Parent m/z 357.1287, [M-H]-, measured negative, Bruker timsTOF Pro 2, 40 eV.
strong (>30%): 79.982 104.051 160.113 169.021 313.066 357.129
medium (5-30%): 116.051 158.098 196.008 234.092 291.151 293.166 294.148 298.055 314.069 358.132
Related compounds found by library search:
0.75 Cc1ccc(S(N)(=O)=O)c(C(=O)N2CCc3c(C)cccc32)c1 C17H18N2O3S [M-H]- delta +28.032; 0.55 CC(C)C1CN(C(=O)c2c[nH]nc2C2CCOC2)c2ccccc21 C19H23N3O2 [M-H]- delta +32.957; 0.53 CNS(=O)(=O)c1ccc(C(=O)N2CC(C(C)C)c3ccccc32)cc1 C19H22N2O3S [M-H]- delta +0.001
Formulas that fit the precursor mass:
C19H22N2O3S (+2.4 ppm), C24H19FO2 (-2.6 ppm), C11H19ClN10O2 (-5.9 ppm), C12H25ClFN4O3P (+6.4 ppm), C16H26N2O3S2 (-7.0 ppm); 90 CHNOPSFCl formulas within 10 ppm
So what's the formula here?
C19H22N2O3S
What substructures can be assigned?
amide, sulfonamide, benzene ring
Structure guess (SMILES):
Cc1ccc(S(N)(=O)=O)c(C(=O)N2CC(C(C)C)c3ccccc32)c1
